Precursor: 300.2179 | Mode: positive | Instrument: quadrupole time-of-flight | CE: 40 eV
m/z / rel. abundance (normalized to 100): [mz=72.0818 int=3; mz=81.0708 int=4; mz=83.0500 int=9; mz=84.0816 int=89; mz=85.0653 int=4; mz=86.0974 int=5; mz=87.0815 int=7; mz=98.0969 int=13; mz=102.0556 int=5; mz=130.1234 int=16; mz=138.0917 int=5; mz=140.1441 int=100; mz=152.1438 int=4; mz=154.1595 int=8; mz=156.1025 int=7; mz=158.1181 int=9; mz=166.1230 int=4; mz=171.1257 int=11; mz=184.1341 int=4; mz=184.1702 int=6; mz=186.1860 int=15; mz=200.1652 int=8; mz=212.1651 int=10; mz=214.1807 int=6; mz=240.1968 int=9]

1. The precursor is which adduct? [M+H]+
2. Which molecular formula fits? C16H29NO4
3. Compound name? methyl 2-{7,7-dimethyl-2,6-dioxa-9-azaspiro[4.5]decan-9-yl}hexanoate
4. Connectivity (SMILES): CCCCC(C(=O)OC)N1CC(C)(C)OC2(CCOC2)C1
